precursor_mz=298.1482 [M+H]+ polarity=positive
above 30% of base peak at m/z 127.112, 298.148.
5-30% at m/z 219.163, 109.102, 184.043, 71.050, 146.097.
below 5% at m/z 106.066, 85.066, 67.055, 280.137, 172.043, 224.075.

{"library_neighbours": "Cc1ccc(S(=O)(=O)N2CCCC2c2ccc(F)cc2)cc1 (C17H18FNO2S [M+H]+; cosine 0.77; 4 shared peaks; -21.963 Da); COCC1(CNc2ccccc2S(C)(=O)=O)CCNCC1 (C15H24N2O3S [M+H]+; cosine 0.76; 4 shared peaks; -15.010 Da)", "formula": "C15H23NO3S", "fragments": "219.163 C14H21NO+; 184.043 C8H10NO2S+; 127.112 C8H15O+; 109.102 C8H13+; 71.050 C4H7O+", "smiles": "CS(=O)(=O)c1ccc(NCCCC2CCCCO2)cc1", "instrument": "Bruker timsTOF Pro 2", "collision_energy": "20 eV", "ccs": "176.0"}
